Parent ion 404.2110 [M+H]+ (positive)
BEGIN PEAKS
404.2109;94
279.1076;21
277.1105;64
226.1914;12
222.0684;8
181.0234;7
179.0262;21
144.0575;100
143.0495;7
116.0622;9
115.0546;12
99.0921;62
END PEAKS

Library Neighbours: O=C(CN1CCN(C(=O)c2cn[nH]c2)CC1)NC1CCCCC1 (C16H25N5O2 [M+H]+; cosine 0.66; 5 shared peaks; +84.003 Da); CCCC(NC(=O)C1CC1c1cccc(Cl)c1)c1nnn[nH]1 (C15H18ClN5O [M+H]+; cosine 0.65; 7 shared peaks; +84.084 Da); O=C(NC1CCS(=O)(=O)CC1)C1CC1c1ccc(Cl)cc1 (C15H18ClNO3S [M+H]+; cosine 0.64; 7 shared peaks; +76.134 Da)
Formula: C22H30ClN3O2
Fragments: 277.1105 C15H18ClN2O+, 226.1914 C12H24N3O+, 179.0262 C10H8ClO+, 115.0546 C9H7+, 99.0921 C5H11N2+
Smiles: O=C(CN1CCN(C(=O)C2CC2c2cccc(Cl)c2)CC1)N1CCCCCC1
Instrument: Bruker timsTOF Pro 2
Collision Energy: 20/40/60 eV combined
Ccs: 209.0
